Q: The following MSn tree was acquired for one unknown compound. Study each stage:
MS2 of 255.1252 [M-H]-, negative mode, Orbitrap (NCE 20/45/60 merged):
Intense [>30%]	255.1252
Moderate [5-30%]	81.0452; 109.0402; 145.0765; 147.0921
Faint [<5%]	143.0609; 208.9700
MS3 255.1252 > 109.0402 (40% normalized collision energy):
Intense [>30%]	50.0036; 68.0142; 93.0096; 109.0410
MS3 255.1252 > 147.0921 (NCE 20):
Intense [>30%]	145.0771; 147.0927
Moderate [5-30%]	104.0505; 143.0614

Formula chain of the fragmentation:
C14H15N4O- -(C9H10N2)-> C5H5N2O-
C14H15N4O- -(C5H4N2O)-> C9H11N2-
Deduce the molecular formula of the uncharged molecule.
C14H16N4O
Structural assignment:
Cc1[nH]ncc1C(=O)N1CCCC1c1cccnc1
